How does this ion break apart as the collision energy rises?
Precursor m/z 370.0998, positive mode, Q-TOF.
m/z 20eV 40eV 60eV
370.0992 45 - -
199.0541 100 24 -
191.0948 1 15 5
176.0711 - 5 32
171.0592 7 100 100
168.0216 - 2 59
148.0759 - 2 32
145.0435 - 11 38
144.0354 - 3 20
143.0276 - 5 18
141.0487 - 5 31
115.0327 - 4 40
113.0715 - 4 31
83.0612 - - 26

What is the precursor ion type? [M+H]+. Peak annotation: 176.0711 C10H10NO2+; 171.0592 C7H11N2OS+; 168.0216 C8H7ClNO+; 148.0759 C9H10NO+; 145.0435 C5H9N2OS+; 143.0276 C5H7N2OS+; 141.0487 C6H9N2S+; 115.0327 C4H7N2S+. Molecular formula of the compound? C16H20ClN3O3S. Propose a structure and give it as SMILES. c1(SC(C)C(=O)Nc2cc(C)c(Cl)cc2OC)ncc(CO)n1C. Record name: N-(4-chloro-2-methoxy-5-methylphenyl)-2-{[5-(hydroxymethyl)-1-methyl-1H-imidazol-2-yl]sulfanyl}propanamide.
